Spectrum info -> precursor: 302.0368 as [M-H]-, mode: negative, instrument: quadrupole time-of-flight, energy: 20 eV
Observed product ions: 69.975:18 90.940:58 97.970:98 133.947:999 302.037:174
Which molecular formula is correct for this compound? C11H14ClN3O3S
Which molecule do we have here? 1-(4-chloro-3-hydroxy-1,2-thiazole-5-carbonyl)-N-methylpiperidine-2-carboxamide
Tentative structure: CNC(=O)C1CCCCN1C(=O)c1snc(O)c1Cl
